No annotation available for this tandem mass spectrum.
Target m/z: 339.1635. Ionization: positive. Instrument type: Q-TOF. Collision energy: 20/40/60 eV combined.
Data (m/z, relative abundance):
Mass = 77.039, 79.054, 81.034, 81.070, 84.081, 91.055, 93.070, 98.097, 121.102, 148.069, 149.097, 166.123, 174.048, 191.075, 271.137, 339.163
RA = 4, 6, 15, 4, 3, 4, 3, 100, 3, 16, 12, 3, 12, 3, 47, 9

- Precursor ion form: [M+H]+
- Write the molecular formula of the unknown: C16H20F2N4O2
- Write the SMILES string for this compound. O=C(Nc1cnn(CC(F)F)c1)N1CCCCCC1c1ccco1
